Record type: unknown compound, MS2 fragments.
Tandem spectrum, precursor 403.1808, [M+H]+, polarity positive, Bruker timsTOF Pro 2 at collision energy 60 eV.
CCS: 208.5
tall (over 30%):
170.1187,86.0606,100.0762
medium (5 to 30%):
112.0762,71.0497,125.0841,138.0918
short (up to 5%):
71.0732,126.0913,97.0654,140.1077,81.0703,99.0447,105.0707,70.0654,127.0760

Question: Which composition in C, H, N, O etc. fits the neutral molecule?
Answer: C20H26N4O3S
Question: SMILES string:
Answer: Cc1ccc(CNC(=O)c2nnc(CN3CCOC4(CCCOC4)C3)s2)cc1
